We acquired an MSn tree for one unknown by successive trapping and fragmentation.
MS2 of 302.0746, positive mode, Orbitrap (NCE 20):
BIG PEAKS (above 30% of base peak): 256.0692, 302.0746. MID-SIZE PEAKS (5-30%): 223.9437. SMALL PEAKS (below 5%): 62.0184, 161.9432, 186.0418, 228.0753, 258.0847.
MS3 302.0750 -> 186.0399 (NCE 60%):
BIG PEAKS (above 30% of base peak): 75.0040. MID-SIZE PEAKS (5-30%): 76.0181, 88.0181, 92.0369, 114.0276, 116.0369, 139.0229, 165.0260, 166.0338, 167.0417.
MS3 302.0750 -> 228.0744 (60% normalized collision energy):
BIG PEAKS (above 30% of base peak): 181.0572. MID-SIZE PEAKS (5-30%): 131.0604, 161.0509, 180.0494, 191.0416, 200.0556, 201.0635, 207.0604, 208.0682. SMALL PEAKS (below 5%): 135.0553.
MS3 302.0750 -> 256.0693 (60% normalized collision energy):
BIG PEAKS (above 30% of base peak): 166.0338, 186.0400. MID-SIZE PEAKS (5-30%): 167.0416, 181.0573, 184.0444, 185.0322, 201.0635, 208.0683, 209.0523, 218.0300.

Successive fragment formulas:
C12H11F3N3O3+ -(C4H6NO3)-> C8H5F3N2+
C12H11F3N3O3+ -(C2H2O3)-> C10H9F3N3+
C12H11F3N3O3+ -(CH2O2)-> C11H9F3N3O+
{"adduct": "[M+H]+", "formula": "C12H10F3N3O3", "smiles": "CC(NC(=O)c1ccn2cc(C(F)(F)F)nc2c1)C(=O)O"}
